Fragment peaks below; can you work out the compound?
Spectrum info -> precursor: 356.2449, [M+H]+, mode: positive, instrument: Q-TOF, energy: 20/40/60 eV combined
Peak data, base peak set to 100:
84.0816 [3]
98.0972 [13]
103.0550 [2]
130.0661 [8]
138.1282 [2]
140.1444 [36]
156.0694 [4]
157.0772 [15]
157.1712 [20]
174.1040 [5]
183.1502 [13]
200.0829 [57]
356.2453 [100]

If [M+H]+ is correct, the neutral compound is 356.2449 - 1.0073 = 355.2376 Da.
We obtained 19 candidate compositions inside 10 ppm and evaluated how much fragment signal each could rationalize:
C20H29N5O +1.2 ppm, 99%
C17H30FN5O2 -2.1 ppm, 51%
C12H33N7O3S +3.0 ppm, 73%
C18H34N3O2P -3.5 ppm, 51%
Most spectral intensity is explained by C20H29N5O; it sits at +1.2 ppm with RDBE 9.
Assign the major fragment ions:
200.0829 C11H10N3O+, loss of C9H20N2
183.1502 C10H19N2O+, loss of C10H11N3
174.1040 C10H12N3+, loss of C10H18N2O
157.1712 C9H21N2+, loss of C11H9N3O
157.0772 C10H9N2+, loss of C10H21N3O
156.0694 C10H8N2+, loss of C10H22N3O
140.1444 C9H18N+, loss of C11H12N4O
98.0972 C6H12N+, loss of C14H18N4O
Result: 3-(1-butylpiperidin-4-yl)-1-{[2-(1H-imidazol-1-yl)phenyl]methyl}urea | C20H29N5O | CCCCN1CCC(NC(=O)NCc2ccccc2-n2ccnc2)CC1
